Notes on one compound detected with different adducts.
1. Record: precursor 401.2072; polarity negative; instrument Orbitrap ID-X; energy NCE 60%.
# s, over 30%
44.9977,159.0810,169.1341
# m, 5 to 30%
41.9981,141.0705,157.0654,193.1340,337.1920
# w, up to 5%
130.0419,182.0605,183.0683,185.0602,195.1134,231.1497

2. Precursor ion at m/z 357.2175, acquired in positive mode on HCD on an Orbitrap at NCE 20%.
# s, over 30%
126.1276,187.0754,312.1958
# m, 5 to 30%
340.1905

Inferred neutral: 356.2090 from 401.2072 as [M+HCOO]-, 356.2102 from 357.2175 as [M+H]+
{"formula": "C21H28N2O3", "fragments": "from the [M+H]+ precursor, 340.1905 C21H26NO3+, 312.1958 C20H26NO2+, 187.0754 C12H11O2+, 126.1276 C8H16N+", "smiles": "CC1(C)CCC(NC(=O)C2CC23CCOc2ccccc23)(C(N)=O)CC1"}
